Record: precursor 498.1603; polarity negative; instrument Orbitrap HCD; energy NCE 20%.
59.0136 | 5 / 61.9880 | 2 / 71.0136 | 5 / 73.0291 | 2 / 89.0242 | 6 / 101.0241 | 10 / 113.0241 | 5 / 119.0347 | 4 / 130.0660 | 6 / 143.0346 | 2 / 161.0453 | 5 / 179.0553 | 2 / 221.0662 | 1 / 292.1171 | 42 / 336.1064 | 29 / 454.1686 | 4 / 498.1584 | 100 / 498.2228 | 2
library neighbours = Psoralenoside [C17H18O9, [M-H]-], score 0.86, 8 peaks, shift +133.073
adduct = [M-H]-
candidate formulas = C27H25N5O3S (-0.5 ppm), C25H19F2N9O (-1.0 ppm), C22H29NO12 (-2.8 ppm), C25H32Cl2FNO4 (-3.3 ppm), C17H26N9O7P (-3.4 ppm); 171 CHNOPSFCl formulas within 5 ppm
formula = C22H29NO12
class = Nucleosides, nucleotides, and analogues > Nucleoside and nucleotide analogues > 1-pyranosylindoles
smiles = O=C(O)Cc1cn(C2OC(CO)C(O)C(O)C2OC2OC(CO)C(O)C(O)C2O)c2ccccc12
